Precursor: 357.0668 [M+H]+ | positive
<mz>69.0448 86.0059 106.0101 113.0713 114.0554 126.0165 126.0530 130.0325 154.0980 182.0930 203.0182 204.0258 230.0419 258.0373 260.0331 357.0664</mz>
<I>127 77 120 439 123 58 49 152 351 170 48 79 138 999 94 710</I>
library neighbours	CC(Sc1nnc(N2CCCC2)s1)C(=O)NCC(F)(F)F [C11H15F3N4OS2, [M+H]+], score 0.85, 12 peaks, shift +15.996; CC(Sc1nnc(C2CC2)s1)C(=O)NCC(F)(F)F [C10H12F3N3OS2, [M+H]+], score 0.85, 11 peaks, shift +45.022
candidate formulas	C18H14Cl2N4 (-0.1 ppm), C11H15F3N4O2S2 (+1.9 ppm), C15H23Cl2FS2 (-2.0 ppm), C12H17FO9S (+5.0 ppm), C19H6F2N6 (-7.5 ppm); 146 CHNOPSFCl formulas within 10 ppm
formula	C11H15F3N4O2S2
precursor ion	C11H16F3N4O2S2+
fragments	258.0373 C9H12N3O2S2+; 230.0419 C8H12N3OS2+; 204.0258 C6H10N3OS2+; 106.0101 C3H2F2NO+; 86.0059 C3H4NS+
smiles	CC(Sc1nnc(N2CCOCC2)s1)C(=O)NCC(F)(F)F
name	2-{[5-(morpholin-4-yl)-1,3,4-thiadiazol-2-yl]sulfanyl}-N-(2,2,2-trifluoroethyl)propanamide
instrument	Bruker timsTOF Pro 2
collision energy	20/40/60 eV combined
ccs	177.1
